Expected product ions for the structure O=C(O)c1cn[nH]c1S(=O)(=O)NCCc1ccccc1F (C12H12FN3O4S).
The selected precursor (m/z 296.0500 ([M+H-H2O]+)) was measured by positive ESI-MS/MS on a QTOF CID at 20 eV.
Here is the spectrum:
103.053	14
123.060	100
163.089	29
232.074	7
296.049	7
CCS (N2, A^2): 164.6
